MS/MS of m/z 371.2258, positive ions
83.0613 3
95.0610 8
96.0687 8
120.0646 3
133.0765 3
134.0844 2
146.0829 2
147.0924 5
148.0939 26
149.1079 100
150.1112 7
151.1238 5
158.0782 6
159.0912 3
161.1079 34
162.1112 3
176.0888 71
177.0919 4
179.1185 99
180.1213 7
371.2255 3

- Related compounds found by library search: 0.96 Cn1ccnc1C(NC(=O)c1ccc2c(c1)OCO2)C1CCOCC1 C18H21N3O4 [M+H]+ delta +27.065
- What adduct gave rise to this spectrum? [M+H]+
- what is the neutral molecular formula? C18H28F2N4O2
- Annotate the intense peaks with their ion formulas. 176.0888 C8H12F2NO+; 148.0939 C7H12F2N+; 96.0687 C5H8N2+
- Translate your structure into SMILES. Cn1ccnc1C(NC(=O)C1CCN(CC(F)F)CC1)C1CCOCC1
- Instrument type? Bruker timsTOF Pro 2
- Collision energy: 40 eV
- CCS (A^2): 182.5
